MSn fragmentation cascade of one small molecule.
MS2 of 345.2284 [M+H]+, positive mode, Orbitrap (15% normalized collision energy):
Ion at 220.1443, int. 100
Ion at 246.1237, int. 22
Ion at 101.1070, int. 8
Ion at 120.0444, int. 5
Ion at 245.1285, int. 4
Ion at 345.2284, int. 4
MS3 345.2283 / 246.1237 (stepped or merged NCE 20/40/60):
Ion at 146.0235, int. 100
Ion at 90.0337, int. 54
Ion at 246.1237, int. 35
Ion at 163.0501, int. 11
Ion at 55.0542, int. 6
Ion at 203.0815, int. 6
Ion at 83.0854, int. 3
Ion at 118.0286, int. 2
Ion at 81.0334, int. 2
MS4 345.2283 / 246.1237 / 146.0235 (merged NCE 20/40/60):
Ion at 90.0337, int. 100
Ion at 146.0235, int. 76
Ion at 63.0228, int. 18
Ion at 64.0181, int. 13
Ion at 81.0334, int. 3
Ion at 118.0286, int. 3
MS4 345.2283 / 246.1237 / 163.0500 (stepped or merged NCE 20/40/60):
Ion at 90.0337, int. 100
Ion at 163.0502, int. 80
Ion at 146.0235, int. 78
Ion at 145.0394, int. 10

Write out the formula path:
C19H29N4O2+, minus C6H13N gives C13H16N3O2+, minus C5H12N2 gives C8H4NO2+
C19H29N4O2+, minus C6H13N gives C13H16N3O2+, minus C5H9N gives C8H7N2O2+
- What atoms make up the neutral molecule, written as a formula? C19H28N4O2
- Identify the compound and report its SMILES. CN1CCN(C(=O)c2ccccc2NC(=O)NC2CCCCC2)CC1
